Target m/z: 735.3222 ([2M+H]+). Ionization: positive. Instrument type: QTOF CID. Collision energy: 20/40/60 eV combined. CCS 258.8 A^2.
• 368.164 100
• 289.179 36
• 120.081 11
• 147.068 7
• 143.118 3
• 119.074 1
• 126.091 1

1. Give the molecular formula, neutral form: C17H25N3O4S
2. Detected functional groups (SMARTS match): amide, aniline nitrogen, sulfonamide, benzene ring, piperidine
3. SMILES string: CC(=O)N1CCC(NC(=O)CN(c2ccccc2C)S(C)(=O)=O)CC1
